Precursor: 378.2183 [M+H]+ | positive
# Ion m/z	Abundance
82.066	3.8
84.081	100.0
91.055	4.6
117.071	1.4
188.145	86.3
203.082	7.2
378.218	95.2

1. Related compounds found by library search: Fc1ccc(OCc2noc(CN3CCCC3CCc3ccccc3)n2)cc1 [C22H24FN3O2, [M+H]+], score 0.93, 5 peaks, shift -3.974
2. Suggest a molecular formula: C23H27N3O2
3. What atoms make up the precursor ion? C23H28N3O2+
4. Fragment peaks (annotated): 203.082 C11H11N2O2+; 188.145 C13H18N+; 91.055 C7H7+; 84.081 C5H10N+; 82.066 C5H8N+
5. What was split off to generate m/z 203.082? C12H17N
6. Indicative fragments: 91.055 = benzyl/tropylium
7. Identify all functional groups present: carboxylic acid, tertiary amine, benzene ring, pyrrolidine, imidazole
8. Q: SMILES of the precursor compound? c1(CN2CCCC2CCc2ccccc2)nc2cc(C(=O)O)ccc2n1CC
9. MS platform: Bruker timsTOF Pro 2
10. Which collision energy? stepped 20/40/60 eV
11. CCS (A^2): 190.3
